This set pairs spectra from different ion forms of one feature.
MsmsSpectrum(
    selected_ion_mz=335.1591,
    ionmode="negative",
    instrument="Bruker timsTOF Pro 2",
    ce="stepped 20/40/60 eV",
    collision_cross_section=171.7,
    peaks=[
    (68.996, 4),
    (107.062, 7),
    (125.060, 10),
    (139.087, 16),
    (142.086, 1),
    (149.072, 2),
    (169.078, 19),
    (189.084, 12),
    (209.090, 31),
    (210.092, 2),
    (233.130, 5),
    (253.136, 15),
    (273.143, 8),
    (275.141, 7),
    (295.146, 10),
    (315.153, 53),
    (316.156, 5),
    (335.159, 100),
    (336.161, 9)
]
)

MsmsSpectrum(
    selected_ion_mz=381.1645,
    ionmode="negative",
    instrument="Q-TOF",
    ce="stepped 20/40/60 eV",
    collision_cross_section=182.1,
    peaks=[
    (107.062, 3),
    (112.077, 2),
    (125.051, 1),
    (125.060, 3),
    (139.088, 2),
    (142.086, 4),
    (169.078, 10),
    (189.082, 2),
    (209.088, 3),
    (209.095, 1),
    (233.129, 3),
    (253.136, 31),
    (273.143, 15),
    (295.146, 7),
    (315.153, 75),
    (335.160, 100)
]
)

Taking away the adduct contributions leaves 336.1664 from 335.1591 as [M-H]-, 336.1663 from 381.1645 as [M+HCOO]-.
- Which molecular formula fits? C15H23F3N2O3
- Key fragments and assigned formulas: from the [M+HCOO]- precursor, 335.160 C15H22F3N2O3-; 295.146 C15H20FN2O3-; 253.136 C13H18FN2O2-; 169.078 C8H10FN2O-; 142.086 C7H12NO2-
- Connectivity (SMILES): CC(=O)NC1CCC(C(F)(F)F)N(C(=O)CC2CCOCC2)C1
